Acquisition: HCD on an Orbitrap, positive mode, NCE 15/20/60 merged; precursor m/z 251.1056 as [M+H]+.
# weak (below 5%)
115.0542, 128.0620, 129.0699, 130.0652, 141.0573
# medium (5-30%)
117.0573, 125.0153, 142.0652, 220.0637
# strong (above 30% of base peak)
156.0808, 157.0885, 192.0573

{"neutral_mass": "250.0985", "precursor_ion": "C12H16ClN4+", "fragments": "220.0637 C11H11ClN3+; 125.0153 C7H6Cl+", "neutral_losses": "CH5N (methylamine) to 220.0637", "diagnostic_ions": "125.0153 = chlorobenzyl", "formula": "C12H15ClN4", "rdbe": "7", "groups": "secondary amine; benzene ring; aryl chloride", "smiles": "CNC(C)c1cn(-c2ccc(Cl)cc2C)nn1"}
